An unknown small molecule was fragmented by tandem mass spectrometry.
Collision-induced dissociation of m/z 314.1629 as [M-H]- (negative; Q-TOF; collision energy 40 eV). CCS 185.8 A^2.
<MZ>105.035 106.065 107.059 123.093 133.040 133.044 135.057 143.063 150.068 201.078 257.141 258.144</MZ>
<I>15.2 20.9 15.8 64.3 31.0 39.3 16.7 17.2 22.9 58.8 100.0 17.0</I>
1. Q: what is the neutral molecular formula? C16H21N5O2
2. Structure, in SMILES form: CNC(=O)Nc1ccc(NC(=O)c2cnn(CC(C)C)c2)cc1
